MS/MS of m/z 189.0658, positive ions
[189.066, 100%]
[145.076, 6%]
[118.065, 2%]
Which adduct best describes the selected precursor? [M+H]+
Formula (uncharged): C10H8N2O2
Substructures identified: carboxylic acid; benzene ring; imidazole
Report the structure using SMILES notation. O=C(O)c1ccc(-c2cnc[nH]2)cc1
Name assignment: 4-(1H-Imidazol-4-yl)benzoic Acid
MS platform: Orbitrap ID-X
Energy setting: NCE 20
